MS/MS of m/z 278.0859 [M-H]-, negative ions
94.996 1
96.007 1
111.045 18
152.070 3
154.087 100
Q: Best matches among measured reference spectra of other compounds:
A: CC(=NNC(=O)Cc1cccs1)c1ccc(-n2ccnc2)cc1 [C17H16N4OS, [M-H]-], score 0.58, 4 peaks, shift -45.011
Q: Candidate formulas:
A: C14H17NO3S (+0.9 ppm), C15H10FN5 (+4.1 ppm), C11H16ClF2N3O (-6.5 ppm), C6H16ClF2N5O3 (+7.9 ppm), C12H14FN5S (-7.9 ppm); 25 CHNOPSFCl formulas within 10 ppm
Q: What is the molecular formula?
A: C14H17NO3S
Q: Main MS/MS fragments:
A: 154.087 C8H12NO2-, 111.045 C6H7O2-
Q: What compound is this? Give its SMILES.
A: O=C(Cc1ccsc1)N1CC2CCCC2(C(=O)O)C1
Q: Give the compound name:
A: rac-(3aR,6aR)-2-[2-(thiophen-3-yl)acetyl]-octahydrocyclopenta[c]pyrrole-3a-carboxylic acid
Q: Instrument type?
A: Bruker timsTOF Pro 2
Q: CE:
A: 60 eV
Q: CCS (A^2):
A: 168.9
